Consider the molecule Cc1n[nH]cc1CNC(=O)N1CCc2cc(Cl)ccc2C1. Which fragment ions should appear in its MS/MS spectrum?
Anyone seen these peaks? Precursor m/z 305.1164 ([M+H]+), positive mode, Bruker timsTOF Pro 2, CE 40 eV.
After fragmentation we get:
83.061	30
95.061	100
138.067	59
151.031	26
159.068	13
168.058	15
176.027	30
194.037	50
